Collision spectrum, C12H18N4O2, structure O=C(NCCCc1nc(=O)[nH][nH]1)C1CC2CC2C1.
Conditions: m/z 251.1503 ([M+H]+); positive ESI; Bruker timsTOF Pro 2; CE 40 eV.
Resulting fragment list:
Low, up to 5%	77.0391 / 133.0651
Mid, 5 to 30%	98.0354
High, over 30%	79.0538 / 81.0698 / 126.0664
CCS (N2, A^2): 162.4
